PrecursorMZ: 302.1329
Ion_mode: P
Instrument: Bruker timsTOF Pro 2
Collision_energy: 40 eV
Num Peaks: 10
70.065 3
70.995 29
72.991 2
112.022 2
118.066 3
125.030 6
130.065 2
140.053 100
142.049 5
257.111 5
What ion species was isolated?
[M+H]+
Neutral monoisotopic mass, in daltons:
301.1249
Possible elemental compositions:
C16H19N3OS (+2.5 ppm), C21H16FN (-3.5 ppm), C12H25ClFNO2S (-7.4 ppm), C17H20NO2P (+8.2 ppm), C10H24ClN3O3S (+9.7 ppm); 33 CHNOPSFCl formulas within 10 ppm
Neutral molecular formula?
C16H19N3OS
Which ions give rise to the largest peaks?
257.111 C15H17N2S+, 140.053 C7H10NS+, 125.030 C6H7NS+, 118.066 C8H8N+
2D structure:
CCCc1nc(CN2c3ccccc3CC2C(N)=O)cs1
Structure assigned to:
(2S)-1-[(2-propyl-1,3-thiazol-4-yl)methyl]-2,3-dihydro-1H-indole-2-carboxamide
